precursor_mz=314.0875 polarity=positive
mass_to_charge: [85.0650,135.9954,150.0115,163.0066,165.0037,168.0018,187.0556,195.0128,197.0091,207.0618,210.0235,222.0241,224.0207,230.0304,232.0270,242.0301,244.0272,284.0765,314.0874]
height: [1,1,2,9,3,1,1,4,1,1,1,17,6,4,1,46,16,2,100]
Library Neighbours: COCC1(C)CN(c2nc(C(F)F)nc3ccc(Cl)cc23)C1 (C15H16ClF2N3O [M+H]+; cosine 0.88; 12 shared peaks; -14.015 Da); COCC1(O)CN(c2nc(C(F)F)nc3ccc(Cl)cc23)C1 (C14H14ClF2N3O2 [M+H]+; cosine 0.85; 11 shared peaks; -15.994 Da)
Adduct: [M+H]+
Candidate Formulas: C14H14ClF2N3O (+2.8 ppm), C14H11N5O4 (-2.8 ppm), C11H12FN5O5 (-6.5 ppm), C10H19NO8S (-9.3 ppm); 51 CHNOPSFCl formulas within 10 ppm
Formula: C14H14ClF2N3O
Fragments: 242.0301 C10H7ClF2N3+; 230.0304 C9H7ClF2N3+
Smiles: C1(C)(CO)CN(c2nc(C(F)F)nc3ccc(Cl)cc23)C1
Name: {1-[6-chloro-2-(difluoromethyl)quinazolin-4-yl]-3-methylazetidin-3-yl}methanol
Instrument: Bruker timsTOF Pro 2
Collision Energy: stepped 20/40/60 eV
Ccs: 169.0
